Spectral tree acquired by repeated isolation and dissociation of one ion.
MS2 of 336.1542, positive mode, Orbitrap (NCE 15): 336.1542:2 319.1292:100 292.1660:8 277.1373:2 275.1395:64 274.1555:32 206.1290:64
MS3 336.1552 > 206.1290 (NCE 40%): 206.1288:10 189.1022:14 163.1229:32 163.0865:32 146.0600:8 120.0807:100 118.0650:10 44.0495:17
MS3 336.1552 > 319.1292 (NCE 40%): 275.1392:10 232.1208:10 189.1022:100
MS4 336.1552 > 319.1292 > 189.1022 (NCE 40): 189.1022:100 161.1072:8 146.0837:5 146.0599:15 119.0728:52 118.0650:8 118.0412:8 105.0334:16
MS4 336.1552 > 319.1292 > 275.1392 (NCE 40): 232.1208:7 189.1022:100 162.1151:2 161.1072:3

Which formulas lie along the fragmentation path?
C16H22N3O5+ -(C5H6O4)-> C11H16N3O+
C16H22N3O5+ -(H3N)-> C16H19N2O5+ -(C5H6O4)-> C11H13N2O+
C16H22N3O5+ -(H3N)-> C16H19N2O5+ -(CO2)-> C15H19N2O3+
{"adduct": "[M+H]+", "formula": "C16H21N3O5", "smiles": "COC(C)(C(=O)O)C(=O)N1CCN(c2ccc(C(N)=O)cc2)CC1"}
